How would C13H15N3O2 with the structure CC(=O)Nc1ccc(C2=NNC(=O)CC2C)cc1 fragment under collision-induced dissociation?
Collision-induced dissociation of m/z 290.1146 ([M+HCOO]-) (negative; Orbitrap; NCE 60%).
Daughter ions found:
244.1082 8
202.0980 6
201.0901 31
159.0923 24
117.0455 12
68.0012 10
44.9978 100
41.9981 28
